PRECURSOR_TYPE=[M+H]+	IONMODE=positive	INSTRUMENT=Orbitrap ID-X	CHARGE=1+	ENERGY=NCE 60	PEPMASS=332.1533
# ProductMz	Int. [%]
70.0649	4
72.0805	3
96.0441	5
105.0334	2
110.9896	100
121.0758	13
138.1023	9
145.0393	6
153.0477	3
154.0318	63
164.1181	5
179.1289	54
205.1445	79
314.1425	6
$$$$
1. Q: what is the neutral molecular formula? C16H21N5OS
2. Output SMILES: Cc1nc(NCCNC(=O)c2cccs2)cc(N2CCCC2)n1
